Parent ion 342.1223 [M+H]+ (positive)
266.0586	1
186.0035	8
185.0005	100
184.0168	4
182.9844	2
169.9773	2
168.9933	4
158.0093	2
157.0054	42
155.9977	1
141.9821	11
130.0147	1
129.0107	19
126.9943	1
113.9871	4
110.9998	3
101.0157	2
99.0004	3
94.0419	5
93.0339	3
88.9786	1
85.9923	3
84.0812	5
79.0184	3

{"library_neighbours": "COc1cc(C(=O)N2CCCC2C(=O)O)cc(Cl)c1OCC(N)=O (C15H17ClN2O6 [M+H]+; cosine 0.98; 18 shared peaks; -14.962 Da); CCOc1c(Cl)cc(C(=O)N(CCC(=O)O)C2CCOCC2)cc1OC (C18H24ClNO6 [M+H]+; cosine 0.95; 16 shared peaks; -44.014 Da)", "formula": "C15H20ClN3O4", "fragments": "185.0005 C8H6ClO3+; 184.0168 C8H7ClNO2+; 157.0054 C7H6ClO2+; 129.0107 C6H6ClO+; 84.0812 C5H10N+", "smiles": "COc1cc(C(=O)N2CCCC2CN)cc(Cl)c1OCC(N)=O", "instrument": "Bruker timsTOF Pro 2", "collision_energy": "60 eV", "ccs": "187.3"}
